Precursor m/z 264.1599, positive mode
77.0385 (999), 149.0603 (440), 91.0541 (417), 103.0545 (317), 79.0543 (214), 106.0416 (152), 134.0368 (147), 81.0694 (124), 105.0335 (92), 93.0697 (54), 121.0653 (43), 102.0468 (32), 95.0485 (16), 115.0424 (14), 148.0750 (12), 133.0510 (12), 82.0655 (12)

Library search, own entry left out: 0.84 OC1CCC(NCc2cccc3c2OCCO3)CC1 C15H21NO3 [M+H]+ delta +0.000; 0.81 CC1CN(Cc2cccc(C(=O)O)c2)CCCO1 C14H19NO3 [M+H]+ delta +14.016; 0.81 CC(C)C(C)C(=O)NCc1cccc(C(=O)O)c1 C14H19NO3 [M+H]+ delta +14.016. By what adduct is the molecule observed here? [M+H]+. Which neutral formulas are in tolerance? C15H21NO3 (+1.8 ppm), C12H22FNO4 (-2.5 ppm), C13H23F2NS (+2.6 ppm), C13H18FN5 (-7.6 ppm), C8H18FN7O2 (+7.7 ppm); 8 CHNOPSFCl formulas within 10 ppm. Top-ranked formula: C15H21NO3. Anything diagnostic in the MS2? 105.0335 = benzoyl, 91.0541 = benzyl/tropylium, 77.0385 = phenyl. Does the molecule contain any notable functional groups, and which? amide; phenol; alcohol; benzene ring. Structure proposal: CCc1ccc(C(=O)NC2CC(O)C2(C)C)c(O)c1. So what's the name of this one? 4-ethyl-2-hydroxy-N-(3-hydroxy-2,2-dimethylcyclobutyl)benzamide. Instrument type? Bruker timsTOF Pro 2. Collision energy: 60 eV. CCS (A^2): 164.4.
